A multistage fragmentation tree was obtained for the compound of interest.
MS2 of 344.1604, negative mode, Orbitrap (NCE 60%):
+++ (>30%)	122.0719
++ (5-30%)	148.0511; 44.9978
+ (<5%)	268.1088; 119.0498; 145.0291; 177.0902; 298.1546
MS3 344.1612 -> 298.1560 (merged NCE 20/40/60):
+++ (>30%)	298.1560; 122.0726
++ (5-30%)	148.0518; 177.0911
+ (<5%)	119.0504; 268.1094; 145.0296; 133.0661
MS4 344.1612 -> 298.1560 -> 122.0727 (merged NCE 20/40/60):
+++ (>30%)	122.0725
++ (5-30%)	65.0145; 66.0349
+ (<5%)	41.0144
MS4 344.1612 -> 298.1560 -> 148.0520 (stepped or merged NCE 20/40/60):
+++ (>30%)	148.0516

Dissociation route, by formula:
C18H22N3O4- -(CH2O2)-> C17H20N3O2- -(C11H12O2)-> C6H8N3-
C18H22N3O4- -(CH2O2)-> C17H20N3O2- -(C10H14O)-> C7H6N3O-
Question: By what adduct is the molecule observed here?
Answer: [M+HCOO]-
Question: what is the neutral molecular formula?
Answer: C17H21N3O2
Question: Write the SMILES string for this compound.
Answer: COc1ccc(CC(C)C(=O)Nc2cc(C3CC3)[nH]n2)cc1
